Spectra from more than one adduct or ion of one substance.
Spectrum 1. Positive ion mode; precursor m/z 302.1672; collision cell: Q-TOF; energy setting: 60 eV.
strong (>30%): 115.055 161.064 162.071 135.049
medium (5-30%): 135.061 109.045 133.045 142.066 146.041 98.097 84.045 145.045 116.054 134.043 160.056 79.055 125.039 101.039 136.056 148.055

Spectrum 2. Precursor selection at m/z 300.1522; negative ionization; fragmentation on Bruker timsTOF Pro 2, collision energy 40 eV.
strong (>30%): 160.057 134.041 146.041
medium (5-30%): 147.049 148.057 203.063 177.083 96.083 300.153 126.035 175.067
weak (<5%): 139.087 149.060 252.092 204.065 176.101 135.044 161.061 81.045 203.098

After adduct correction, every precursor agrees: 301.1599 from 302.1672 as [M+H]+; 301.1595 from 300.1522 as [M-H]-.
{"formula": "C17H20FN3O", "fragments": "from the [M+H]+ precursor, 162.071 C10H9FN+, 161.064 C10H8FN+, 135.049 C8H6FN+, 133.045 C9H6F+, 109.045 C7H6F+", "smiles": "C=CCN(C(=O)NCCc1c[nH]c2ccc(F)cc12)C1CC1"}
